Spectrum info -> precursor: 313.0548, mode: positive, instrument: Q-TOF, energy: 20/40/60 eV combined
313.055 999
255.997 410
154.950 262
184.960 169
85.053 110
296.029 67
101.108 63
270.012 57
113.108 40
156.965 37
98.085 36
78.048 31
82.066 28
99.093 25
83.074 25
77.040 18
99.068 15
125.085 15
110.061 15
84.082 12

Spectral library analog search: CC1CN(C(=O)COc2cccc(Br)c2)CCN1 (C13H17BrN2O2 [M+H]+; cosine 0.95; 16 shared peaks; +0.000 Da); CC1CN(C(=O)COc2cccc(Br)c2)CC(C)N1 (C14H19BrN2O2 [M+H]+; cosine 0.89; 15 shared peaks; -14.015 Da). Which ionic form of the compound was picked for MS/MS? [M+H]+. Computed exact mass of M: 312.0473. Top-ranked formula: C13H17BrN2O2. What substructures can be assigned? amide; secondary amine; benzene ring; piperazine; aryl bromide. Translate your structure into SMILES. CC1CNCCN1C(=O)COc1cccc(Br)c1.
